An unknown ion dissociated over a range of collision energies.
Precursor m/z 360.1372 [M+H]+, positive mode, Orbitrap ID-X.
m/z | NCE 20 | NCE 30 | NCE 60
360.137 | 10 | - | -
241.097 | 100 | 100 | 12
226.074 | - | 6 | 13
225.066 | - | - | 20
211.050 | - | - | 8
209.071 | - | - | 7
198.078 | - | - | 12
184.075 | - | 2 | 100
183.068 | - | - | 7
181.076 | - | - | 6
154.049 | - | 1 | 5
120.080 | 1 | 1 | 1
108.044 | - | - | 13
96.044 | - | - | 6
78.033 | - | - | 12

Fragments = 241.097 C14H13N2O2+; 226.074 C13H10N2O2+; 225.066 C13H9N2O2+; 198.078 C12H10N2O+; 108.044 C6H6NO+; 78.033 C5H4N+
Formula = C18H21N3O3S
Smiles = c1c(CN=S2(=O)CCCC2)cccc1NC(=O)c1ncccc1OC
